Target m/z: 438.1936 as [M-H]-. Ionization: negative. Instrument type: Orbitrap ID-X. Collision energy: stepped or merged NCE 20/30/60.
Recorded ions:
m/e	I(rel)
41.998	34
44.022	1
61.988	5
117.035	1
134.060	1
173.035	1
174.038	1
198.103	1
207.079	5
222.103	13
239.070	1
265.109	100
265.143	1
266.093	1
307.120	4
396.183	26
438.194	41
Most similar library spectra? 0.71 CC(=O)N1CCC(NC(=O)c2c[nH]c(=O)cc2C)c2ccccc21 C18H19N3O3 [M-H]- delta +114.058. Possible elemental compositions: C26H25N5O2 (+0.1 ppm), C17H33F4NO5S (-1.5 ppm), C21H26ClN9 (+2.1 ppm), C13H27ClF5N9 (+2.4 ppm), C20H35F2NO3S2 (-4.0 ppm); 64 CHNOPSFCl formulas within 5 ppm. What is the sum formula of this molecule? C26H25N5O2. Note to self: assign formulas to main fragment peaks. 396.183 C24H22N5O-, 265.109 C15H13N4O-, 222.103 C14H12N3-, 207.079 C13H9N3-, 41.998 CNO-. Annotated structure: CC(=O)N1CCC(NC(=O)c2cc(-c3ccccc3)nc3c2c(C)nn3C)c2ccccc21.
